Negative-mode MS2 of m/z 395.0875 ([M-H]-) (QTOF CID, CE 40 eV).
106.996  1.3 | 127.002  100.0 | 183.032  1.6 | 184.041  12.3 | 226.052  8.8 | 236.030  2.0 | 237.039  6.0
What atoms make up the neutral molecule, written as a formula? C21H17FN2O3S. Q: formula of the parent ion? C21H16FN2O3S-. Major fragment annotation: 226.052 C13H8NO3-, 127.002 C6H4FS-. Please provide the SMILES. Cc1noc(C)c1NC(=O)c1oc2ccccc2c1CSc1ccccc1F.
